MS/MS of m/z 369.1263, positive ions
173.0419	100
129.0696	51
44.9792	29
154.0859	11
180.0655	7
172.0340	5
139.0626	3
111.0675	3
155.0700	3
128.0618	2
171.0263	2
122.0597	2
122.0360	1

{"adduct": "[M+H]+", "formula": "C20H20N2O3S", "fragments": "180.0655 C9H10NO3+; 173.0419 C11H9S+; 154.0859 C8H12NO2+", "smiles": "COc1cc(NC(=O)NCc2ccccc2-c2ccsc2)cc(OC)c1", "instrument": "Orbitrap ID-X", "collision_energy": "NCE 60%"}
